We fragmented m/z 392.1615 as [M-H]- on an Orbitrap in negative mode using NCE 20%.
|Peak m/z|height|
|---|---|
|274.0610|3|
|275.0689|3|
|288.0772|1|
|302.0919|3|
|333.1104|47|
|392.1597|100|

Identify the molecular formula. C22H23N3O4. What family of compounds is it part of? Organoheterocyclic compounds > Diazanaphthalenes > Benzodiazines. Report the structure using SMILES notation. C(COc1cc2ncnc(Nc3cccc(C#C)c3)c2cc1OCCOC)OC. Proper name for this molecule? Erlotinib.
